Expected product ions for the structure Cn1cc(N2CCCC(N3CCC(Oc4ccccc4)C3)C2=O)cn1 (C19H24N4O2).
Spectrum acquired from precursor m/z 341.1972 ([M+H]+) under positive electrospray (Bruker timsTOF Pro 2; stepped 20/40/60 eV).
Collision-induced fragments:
82.0661 [4] [C5H8N+]
108.0565 [9] [C5H6N3+]
108.0815 [8] [C7H10N+]
122.0971 [9] [C8H12N+]
123.1042 [7] [C8H13N+]
148.0877 [3] [C8H10N3+]
150.1032 [93] [C8H12N3+]
152.1192 [3] [C8H14N3+]
178.0985 [3] [C9H12N3O+]
216.1388 [23] [C14H18NO+]
247.1562 [10] [C13H19N4O+]
341.1978 [100] [C19H25N4O2+]
Ion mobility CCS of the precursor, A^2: 186.8
